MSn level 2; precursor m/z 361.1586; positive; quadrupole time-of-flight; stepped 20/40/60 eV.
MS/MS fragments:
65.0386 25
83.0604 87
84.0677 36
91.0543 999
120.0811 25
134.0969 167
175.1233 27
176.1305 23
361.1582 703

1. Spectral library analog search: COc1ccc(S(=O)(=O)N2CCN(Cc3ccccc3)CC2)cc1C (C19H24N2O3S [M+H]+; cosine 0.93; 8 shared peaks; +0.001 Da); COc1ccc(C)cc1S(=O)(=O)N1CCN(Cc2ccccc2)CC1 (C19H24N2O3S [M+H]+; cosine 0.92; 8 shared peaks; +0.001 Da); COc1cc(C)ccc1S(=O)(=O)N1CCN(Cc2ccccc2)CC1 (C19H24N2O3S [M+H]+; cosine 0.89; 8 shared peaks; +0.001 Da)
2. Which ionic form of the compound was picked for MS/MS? [M+H]+
3. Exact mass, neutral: 360.1508
4. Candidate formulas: C19H24N2O3S (+1.6 ppm), C10H25ClN6O6 (-3.0 ppm), C14H30FO5PS (-6.2 ppm), C15H20N8OS (+9.0 ppm); 87 CHNOPSFCl formulas within 10 ppm
5. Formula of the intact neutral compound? C19H24N2O3S
6. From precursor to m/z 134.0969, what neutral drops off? C10H13NO3S
7. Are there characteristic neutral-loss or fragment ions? 91.0543 = benzyl/tropylium
8. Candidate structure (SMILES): CCOc1ccc(S(=O)(=O)N2CCN(Cc3ccccc3)CC2)cc1
9. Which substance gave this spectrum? 1-benzyl-4-(4-ethoxybenzenesulfonyl)piperazine
